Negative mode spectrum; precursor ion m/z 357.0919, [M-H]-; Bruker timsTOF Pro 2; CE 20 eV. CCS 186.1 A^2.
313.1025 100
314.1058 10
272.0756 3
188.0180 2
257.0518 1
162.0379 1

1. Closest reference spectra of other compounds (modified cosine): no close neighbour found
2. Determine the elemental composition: C18H18N2O4S
3. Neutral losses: CO2 (carbon dioxide) to 313.1025
4. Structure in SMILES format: c1ccc2c(CNC(=O)C(C)c3c(C)noc3C)c(C(=O)O)sc2c1
5. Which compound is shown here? 3-{[2-(3,5-dimethyl-1,2-oxazol-4-yl)propanamido]methyl}-1-benzothiophene-2-carboxylic acid
